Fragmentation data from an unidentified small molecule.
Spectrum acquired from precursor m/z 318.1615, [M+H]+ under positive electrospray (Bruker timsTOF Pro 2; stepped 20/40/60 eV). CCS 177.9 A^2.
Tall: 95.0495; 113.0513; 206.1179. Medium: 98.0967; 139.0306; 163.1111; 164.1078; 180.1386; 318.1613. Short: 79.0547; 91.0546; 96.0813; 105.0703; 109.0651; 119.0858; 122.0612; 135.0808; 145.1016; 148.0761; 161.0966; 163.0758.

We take [M+H]+, so the intact neutral weighs 318.1615 - 1.0073 = 317.1542 Da.
Of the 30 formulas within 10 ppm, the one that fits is C17H20FN3O2 (+0.8 ppm, RDBE 9).
Can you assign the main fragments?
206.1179 C12H16NO2+, loss of C5H5FN2
180.1386 C11H18NO+, loss of C6H3FN2O
163.1111 C11H15O+, loss of C6H6FN3O
139.0306 C6H4FN2O+, loss of C11H17NO
113.0513 C5H6FN2+, loss of C12H15NO2
98.0967 C6H12N+, loss of C11H9FN2O2
95.0495 C6H7O+, loss of C11H14FN3O
Fragment-to-structure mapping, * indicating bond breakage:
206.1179 *C(=O)N1CCC(C)CC1c1ccc(C)o1
180.1386 *N1CCC(C)CC1c1ccc(C)o1
163.1111 *CCC(C)CC(*)c1ccc(C)o1
139.0306 *C(=O)Nc1ccncc1F
It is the C17H20FN3O2 compound drawn as Cc1ccc(C2CC(C)CCN2C(=O)Nc2ccncc2F)o1.
Can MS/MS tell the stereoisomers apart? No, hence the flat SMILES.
